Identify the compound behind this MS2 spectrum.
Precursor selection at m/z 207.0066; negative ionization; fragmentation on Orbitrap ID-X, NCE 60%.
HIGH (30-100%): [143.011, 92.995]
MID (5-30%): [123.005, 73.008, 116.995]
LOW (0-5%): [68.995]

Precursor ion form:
[M-H]-
What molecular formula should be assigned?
C8H4F4O2
Proposed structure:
O=C(O)c1c(F)cccc1C(F)(F)F
